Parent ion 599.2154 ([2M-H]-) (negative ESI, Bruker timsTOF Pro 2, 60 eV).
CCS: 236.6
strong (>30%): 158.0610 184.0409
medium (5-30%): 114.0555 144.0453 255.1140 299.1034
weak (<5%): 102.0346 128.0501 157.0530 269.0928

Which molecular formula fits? C16H16N2O4. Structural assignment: O=C(O)C1CCN(C(=O)Cn2ccc(=O)c3ccccc32)C1.
